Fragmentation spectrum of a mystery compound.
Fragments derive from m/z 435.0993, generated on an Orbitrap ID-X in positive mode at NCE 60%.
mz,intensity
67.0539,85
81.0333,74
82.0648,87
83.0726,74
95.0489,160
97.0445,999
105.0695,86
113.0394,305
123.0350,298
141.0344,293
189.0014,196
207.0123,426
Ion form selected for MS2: [M+H]+
Give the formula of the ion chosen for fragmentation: C18H19F4N2O4S+
Give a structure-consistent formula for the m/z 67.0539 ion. C5H7+
m/z 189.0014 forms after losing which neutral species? C11H13F3N2O
Elemental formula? C18H18F4N2O4S
Double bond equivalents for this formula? 9
Can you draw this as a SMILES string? COc1ccc(F)cc1S(=O)(=O)N1CCC(COc2cccc(C(F)(F)F)n2)C1
